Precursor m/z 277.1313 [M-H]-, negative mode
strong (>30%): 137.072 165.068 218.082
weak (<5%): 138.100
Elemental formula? C13H18N4O3. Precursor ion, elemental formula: C13H17N4O3-. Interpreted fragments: 137.072 C7H9N2O-. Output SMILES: CC(OC)c1noc(Cn2cnc(C(C)C)cc2=O)n1. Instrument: Bruker timsTOF Pro 2. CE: 20 eV. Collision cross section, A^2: 170.8.
